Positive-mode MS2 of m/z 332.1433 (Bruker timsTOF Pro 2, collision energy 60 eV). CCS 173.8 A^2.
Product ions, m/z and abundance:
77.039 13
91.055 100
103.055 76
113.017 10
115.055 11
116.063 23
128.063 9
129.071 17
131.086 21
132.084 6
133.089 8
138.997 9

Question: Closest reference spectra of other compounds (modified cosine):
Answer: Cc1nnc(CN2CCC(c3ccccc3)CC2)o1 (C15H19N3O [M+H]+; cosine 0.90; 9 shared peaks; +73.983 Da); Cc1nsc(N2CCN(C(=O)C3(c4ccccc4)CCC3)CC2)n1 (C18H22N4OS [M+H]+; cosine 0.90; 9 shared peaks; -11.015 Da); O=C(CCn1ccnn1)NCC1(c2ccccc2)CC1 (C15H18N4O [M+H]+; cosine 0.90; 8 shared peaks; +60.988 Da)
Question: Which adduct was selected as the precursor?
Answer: [M+H]+
Question: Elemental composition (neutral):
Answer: C17H21N3O2S
Question: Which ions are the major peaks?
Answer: 131.086 C10H11+; 129.071 C10H9+; 116.063 C9H8+; 103.055 C8H7+; 91.055 C7H7+
Question: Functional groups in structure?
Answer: methoxy; urea; benzene ring; thiazole
Question: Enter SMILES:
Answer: COCc1csc(NC(=O)N(C)CC2(c3ccccc3)CC2)n1
